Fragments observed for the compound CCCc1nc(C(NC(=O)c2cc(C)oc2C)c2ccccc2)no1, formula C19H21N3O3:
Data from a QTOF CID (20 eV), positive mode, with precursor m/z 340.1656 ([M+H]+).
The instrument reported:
123.045	999	C7H7O2+
131.061	117	C8H7N2+
132.045	22	C8H6NO+
159.056	54	C9H7N2O+
201.103	803	C12H13N2O+
211.076	23	C14H11O2+
